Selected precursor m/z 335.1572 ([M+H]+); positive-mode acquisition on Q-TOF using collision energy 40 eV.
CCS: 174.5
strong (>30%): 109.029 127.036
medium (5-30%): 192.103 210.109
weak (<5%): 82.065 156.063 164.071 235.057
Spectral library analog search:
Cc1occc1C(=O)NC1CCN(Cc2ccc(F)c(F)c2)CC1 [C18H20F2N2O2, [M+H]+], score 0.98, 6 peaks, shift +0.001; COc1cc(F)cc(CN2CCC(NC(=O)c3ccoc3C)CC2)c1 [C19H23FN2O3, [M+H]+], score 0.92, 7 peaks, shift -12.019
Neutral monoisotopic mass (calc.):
334.1493
Give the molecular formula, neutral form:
C18H20F2N2O2
Ring/double-bond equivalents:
9
Substructures:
amide; tertiary amine; benzene ring; piperidine; furan; aryl fluoride
Q: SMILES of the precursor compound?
Cc1occc1C(=O)NC1CCN(Cc2cccc(F)c2F)CC1
